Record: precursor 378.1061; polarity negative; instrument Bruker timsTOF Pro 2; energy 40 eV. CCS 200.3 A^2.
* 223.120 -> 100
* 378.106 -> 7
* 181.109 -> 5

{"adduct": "[M-H]-", "neutral_mass": "379.1137", "formula": "C16H21N5O2S2", "name": "4-(N-methylacetamido)-N-[3-(3-methylthiophen-2-yl)-1,2,4-thiadiazol-5-yl]piperidine-1-carboxamide", "smiles": "CC(=O)N(C)C1CCN(C(=O)Nc2nc(-c3sccc3C)ns2)CC1"}
